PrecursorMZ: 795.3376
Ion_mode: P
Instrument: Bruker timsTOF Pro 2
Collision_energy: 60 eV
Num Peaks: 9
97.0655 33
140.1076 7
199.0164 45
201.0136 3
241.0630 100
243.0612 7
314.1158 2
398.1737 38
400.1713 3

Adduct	[2M+H]+
Formula	C20H28ClNO5
Rdbe	7
Groups	amide, benzene ring, morpholine, aryl chloride
Smiles	CCCOc1c(Cl)cc(C(=O)N2CCOC3(CCCOC3)C2)cc1OCC
